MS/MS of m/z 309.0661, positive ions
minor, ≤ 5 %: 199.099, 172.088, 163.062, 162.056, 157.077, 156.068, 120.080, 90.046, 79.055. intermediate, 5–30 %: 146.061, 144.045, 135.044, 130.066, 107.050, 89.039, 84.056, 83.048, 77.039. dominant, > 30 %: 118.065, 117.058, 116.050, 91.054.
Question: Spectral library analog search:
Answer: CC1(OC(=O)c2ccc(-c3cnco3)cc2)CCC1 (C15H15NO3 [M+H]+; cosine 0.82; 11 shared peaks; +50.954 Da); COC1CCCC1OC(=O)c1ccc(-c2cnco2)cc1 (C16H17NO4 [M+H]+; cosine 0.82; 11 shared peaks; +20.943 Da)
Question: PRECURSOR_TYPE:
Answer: [M+H]+
Question: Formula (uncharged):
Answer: C12H12N4O4S
Question: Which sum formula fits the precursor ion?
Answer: C12H13N4O4S+
Question: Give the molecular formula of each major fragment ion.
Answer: 118.065 C8H8N+, 116.050 C8H6N+, 91.054 C7H7+
Question: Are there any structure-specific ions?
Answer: 91.054 = benzyl/tropylium, 77.039 = phenyl
Question: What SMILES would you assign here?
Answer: Cn1nncc1S(=O)(=O)N1CCc2cc(C(=O)O)ccc21
Question: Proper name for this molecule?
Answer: 1-[(1-methyl-1H-1,2,3-triazol-5-yl)sulfonyl]-2,3-dihydro-1H-indole-5-carboxylic acid
Question: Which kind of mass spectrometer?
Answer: Bruker timsTOF Pro 2
Question: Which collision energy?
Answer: 60 eV
